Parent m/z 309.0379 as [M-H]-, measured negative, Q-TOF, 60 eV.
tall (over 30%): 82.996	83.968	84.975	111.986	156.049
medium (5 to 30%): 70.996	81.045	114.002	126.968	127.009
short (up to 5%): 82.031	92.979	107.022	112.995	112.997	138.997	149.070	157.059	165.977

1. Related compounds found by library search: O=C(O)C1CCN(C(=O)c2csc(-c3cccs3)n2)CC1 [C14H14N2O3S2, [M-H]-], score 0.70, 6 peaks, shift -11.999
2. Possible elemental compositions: C13H6N6O4 (+0.4 ppm), C7H13F3N2O6S (+1.7 ppm), C13H14N2O3S2 (+1.9 ppm), C12H16ClFO4S (+3.2 ppm); 83 CHNOPSFCl formulas within 10 ppm
3. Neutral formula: C13H14N2O3S2
4. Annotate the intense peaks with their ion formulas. 114.002 C4H4NOS-, 112.995 C4H3NOS-, 111.986 C4H2NOS-, 82.996 C4H3S-
5. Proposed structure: CCCN(CC(=O)O)C(=O)c1csc(-c2cccs2)n1
6. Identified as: 2-{N-propyl-1-[2-(thiophen-2-yl)-1,3-thiazol-4-yl]formamido}acetic acid
